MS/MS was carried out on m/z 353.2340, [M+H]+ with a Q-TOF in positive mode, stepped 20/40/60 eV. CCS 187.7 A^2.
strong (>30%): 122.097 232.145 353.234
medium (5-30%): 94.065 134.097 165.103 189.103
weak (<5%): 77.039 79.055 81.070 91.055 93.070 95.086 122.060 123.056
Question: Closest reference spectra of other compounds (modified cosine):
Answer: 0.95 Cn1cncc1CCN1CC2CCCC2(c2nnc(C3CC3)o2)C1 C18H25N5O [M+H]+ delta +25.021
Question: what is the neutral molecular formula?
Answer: C21H28N4O
Question: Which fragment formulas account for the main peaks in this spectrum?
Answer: 232.145 C13H18N3O+; 189.103 C11H13N2O+; 165.103 C9H13N2O+; 134.097 C9H12N+; 122.097 C8H12N+
Question: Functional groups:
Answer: tertiary amine, pyridine, pyrrolidine
Question: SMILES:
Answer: Cc1cnc(CCN2CC3CCCC3(c3nnc(C4CC4)o3)C2)c(C)c1
